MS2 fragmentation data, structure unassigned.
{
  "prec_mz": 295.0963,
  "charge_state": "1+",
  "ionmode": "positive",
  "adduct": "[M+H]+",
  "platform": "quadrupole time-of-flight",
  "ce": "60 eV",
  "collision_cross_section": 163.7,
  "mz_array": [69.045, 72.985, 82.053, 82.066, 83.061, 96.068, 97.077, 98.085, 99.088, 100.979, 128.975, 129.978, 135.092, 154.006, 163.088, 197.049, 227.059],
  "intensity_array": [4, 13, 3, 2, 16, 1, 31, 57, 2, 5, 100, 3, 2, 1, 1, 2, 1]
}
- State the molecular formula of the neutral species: C13H15ClN4O2
- Please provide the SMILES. CN1CCN(C(=O)c2ccc(Cl)o2)CC1c1ncc[nH]1
